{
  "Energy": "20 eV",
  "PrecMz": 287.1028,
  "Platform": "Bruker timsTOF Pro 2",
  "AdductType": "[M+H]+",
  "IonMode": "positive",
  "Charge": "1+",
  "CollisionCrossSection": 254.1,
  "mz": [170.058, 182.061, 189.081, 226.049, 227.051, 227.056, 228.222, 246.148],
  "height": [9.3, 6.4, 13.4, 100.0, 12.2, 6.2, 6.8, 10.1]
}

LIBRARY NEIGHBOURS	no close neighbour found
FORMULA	C15H14N2O4
RDBE	10
SMILES	CON(C)C(=O)c1occc1COc1cccc(C#N)c1
NAME	3-[(3-cyanophenoxy)methyl]-N-methoxy-N-methylfuran-2-carboxamide
